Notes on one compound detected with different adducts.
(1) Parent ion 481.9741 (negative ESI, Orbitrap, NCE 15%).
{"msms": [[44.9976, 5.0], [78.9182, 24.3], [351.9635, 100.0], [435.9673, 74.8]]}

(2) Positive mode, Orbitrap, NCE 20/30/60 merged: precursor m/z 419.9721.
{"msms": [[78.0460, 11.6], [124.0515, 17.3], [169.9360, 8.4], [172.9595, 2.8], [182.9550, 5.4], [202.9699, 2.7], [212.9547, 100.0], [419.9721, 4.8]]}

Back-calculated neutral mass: 436.9759 from 481.9741 as [M+HCOO]-, 436.9754 from 419.9721 as [M+H-H2O]+.
{"formula": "C18H16BrNO3S2", "fragments": "from the [M+H-H2O]+ precursor, 212.9547 C8H6BrO2+; 78.0460 C6H6+", "smiles": "COc1ccc(Br)c(C(=O)NCC(O)(c2ccsc2)c2cccs2)c1"}
